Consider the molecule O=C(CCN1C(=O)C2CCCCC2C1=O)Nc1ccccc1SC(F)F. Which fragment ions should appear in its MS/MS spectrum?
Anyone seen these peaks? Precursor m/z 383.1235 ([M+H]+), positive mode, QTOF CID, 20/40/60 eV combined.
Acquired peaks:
strong (>30%): 208.0982 [C11H14NO3+]
medium (5-30%): 154.0871 166.0871
weak (<5%): 81.0709 [C6H9+] 95.0501 162.0380 180.1028 315.1171 383.1244 [C18H21F2N2O3S+]
